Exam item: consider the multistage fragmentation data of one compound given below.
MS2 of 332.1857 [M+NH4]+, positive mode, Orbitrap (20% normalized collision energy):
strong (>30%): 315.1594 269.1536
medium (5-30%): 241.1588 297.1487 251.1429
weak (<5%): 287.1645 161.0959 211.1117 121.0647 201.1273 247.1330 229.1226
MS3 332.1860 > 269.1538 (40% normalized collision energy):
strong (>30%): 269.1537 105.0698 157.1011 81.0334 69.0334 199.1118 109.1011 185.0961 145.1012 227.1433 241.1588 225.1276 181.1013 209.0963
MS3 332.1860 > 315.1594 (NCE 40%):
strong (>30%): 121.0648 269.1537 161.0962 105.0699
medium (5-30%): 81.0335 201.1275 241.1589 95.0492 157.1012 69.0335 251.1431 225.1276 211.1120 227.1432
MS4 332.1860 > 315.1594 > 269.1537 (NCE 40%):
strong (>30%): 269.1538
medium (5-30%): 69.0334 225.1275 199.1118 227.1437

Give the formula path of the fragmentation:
C19H26NO4+ -(CH5NO2)-> C18H21O2+
C19H26NO4+ -(H3N)-> C19H23O4+ -(CH2O2)-> C18H21O2+
Q: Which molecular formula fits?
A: C19H22O4
Q: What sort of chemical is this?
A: Diterpenoids
Q: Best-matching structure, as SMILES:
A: o1ccc(C2OCC3(C2=O)C(C)CCC2C(C)=CC(=O)CC23)c1
Q: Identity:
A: cis-Dehydrocrotonin
